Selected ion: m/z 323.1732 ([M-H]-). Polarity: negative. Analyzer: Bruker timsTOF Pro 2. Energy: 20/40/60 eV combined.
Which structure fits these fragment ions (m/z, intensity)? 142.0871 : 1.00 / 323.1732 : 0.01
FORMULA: C15H24N4O4
SMILES: COCCn1cc(CNC(=O)N2CCC(C(=O)O)C(C)C2)cn1
